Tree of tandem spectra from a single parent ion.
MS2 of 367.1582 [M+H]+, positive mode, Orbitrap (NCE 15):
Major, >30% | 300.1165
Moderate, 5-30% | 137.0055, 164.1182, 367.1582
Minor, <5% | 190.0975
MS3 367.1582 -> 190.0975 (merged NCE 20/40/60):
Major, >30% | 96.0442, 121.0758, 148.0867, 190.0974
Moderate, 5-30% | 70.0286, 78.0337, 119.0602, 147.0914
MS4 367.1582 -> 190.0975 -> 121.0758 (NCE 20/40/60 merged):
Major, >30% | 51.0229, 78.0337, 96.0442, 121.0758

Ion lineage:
C20H23N4OS+ -(C10H11NS)-> C10H12N3O+ -(C3H3NO)-> C7H9N2+
Question: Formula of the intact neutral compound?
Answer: C20H22N4OS
Question: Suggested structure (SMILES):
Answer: O=C(CC(c1cccs1)n1cccc1)N1CCN(c2ccccn2)CC1
